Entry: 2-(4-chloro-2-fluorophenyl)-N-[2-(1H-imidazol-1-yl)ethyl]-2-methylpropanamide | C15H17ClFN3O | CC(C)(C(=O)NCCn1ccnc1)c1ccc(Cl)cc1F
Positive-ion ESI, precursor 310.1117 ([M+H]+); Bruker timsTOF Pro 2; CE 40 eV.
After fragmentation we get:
(171.037) 100 = C9H9ClF+; (242.075) 91 = C12H14ClFNO+; (143.006) 60; (72.045) 23 = C3H6NO+; (227.051) 16 = C11H11ClFNO+; (112.076) 9 = C6H10NO+; (69.045) 2 = C3H5N2+; (226.043) 2 = C11H10ClFNO+
CCS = 172.0
